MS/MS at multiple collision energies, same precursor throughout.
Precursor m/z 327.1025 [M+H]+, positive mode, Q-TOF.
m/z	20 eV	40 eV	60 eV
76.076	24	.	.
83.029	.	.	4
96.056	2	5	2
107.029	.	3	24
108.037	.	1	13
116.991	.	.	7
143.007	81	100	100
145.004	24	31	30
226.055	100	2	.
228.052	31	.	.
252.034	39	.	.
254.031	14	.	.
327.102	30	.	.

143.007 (C7H5ClF+) becomes the base peak at high energy, while 226.055 (C10H10ClFN3+) holds that role at low energy.
formula: C14H16ClFN4O2
smiles: CC(CO)NC(=O)Nc1ccnn1Cc1ccc(Cl)c(F)c1
